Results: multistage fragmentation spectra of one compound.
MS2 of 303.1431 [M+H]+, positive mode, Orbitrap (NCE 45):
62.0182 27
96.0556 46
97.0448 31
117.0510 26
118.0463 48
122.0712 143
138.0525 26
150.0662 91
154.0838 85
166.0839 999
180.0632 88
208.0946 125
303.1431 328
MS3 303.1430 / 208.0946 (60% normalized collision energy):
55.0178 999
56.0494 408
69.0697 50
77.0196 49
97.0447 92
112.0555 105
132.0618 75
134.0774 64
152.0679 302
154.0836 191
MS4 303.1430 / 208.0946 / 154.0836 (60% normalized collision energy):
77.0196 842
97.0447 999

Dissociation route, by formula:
C13H18F3N4O+, minus C4H5N3 gives C9H13F3NO+, minus C3H2O gives C6H11F3N+
So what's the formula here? C13H17F3N4O. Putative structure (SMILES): O=C(C1CCc2nncn2C1)N1CCC(C(F)(F)F)CC1.
